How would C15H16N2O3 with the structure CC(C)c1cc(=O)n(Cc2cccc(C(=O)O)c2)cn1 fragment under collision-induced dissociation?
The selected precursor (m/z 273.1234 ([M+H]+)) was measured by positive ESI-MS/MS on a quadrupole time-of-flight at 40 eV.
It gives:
{"msms": [[77.0395, 8], [79.0551, 5], [89.0397, 3], [91.0553, 3], [107.0501, 13], [135.0448, 100]]}
